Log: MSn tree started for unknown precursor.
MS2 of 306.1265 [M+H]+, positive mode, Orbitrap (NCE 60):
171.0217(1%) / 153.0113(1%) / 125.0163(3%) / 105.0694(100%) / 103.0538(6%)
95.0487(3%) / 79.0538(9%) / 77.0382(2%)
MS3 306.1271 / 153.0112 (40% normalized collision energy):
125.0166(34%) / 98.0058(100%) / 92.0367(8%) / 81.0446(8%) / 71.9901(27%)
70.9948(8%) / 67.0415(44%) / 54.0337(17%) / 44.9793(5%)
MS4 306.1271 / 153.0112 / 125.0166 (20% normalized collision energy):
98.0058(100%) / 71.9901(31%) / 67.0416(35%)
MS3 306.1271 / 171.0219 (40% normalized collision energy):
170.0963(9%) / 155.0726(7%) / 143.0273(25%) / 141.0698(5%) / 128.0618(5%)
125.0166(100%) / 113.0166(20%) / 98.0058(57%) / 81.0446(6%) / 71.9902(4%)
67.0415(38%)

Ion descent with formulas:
C15H20N3O2S+, minus C9H15NO gives C6H5N2OS+, minus CO gives C5H5N2S+
C15H20N3O2S+, minus C9H13N gives C6H7N2O2S+
Formula	C15H19N3O2S
Smiles	CNC(=O)Cn1c(CO)cnc1SCc1ccccc1C
